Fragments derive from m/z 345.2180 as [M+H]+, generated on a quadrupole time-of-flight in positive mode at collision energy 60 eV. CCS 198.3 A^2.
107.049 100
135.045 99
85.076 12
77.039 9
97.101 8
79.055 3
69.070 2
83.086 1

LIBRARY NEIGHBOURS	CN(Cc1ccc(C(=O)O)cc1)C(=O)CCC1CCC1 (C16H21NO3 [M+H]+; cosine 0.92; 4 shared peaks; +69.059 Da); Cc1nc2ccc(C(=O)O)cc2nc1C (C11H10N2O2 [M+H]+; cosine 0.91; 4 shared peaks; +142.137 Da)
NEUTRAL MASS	344.2100
CANDIDATE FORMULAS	C20H28N2O3 (+2.1 ppm), C14H29N6O2P (+5.1 ppm), C20H31ClF2 (+7.2 ppm), C17H32N2O3S (-7.7 ppm); 27 CHNOPSFCl formulas within 10 ppm
FORMULA	C20H28N2O3
FRAGMENTS	135.045 C8H7O2+; 107.049 C7H7O+; 97.101 C7H13+; 85.076 C4H9N2+; 79.055 C6H7+; 77.039 C6H5+
SMILES	O=C(O)c1ccc(CN2CCN(C(=O)CC3CCCCC3)CC2)cc1
